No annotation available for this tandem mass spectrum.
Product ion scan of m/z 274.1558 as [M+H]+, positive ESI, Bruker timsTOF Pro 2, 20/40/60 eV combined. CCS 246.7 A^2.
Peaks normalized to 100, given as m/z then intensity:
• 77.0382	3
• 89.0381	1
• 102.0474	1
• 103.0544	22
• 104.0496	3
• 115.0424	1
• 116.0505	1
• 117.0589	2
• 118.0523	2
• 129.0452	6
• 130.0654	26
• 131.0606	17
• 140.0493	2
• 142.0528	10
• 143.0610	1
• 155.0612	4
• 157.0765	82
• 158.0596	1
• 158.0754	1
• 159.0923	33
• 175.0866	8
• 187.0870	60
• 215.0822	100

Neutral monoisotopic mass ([M+H]+): 274.1558 - 1.0073 = 273.1485 Da
10 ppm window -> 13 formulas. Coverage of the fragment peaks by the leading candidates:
C8H19N9S +0.4 ppm, 33%
C7H21ClFN7O +1.9 ppm, 42%
C15H19N3O2 +2.9 ppm, 96%
C8H16FN9O +8.6 ppm, 66%
Selected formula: C15H19N3O2 (error +2.9 ppm, RDBE 8).
MS2 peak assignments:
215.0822 C12H11N2O2+, loss of C3H9N
187.0870 C11H11N2O+, loss of C4H9NO
159.0923 C10H11N2+, loss of C5H9NO2
157.0765 C10H9N2+, loss of C5H11NO2
142.0528 C9H6N2+, loss of C6H14NO2
131.0606 C8H7N2+, loss of C7H13NO2
130.0654 C9H8N+, loss of C6H12N2O2
Our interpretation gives 2-(4-cyano-3-oxo-2,3,5,6,7,8-hexahydroisoquinolin-2-yl)-N-(propan-2-yl)acetamide (C15H19N3O2): CC(C)NC(=O)Cn1cc2c(c(C#N)c1=O)CCCC2
